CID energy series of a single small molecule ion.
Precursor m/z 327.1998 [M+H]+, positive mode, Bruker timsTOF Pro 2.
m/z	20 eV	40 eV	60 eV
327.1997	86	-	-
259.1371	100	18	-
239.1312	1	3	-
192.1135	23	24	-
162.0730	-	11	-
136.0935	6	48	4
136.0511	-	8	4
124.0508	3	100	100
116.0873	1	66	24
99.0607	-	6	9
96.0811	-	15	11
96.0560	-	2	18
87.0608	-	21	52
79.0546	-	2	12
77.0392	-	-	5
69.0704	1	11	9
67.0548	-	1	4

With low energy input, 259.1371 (C11H17F2N4O+) is the prominent product ion; with high energy input, 124.0508 (C5H6N3O+) is.
Fragment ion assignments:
259.1371 C11H17F2N4O+; 192.1135 C10H14N3O+; 162.0730 C7H10F2NO+; 136.0935 C6H12F2N+; 124.0508 C5H6N3O+; 116.0873 C6H11FN+; 96.0811 C6H10N+; 96.0560 C4H6N3+
Which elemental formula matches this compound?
C16H24F2N4O
Best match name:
N-[1-(1-cyclopropylethyl)-5-methyl-1H-pyrazol-3-yl]-4,4-difluoroazepane-1-carboxamide
Canonical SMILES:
Cc1cc(NC(=O)N2CCCC(F)(F)CC2)nn1C(C)C1CC1
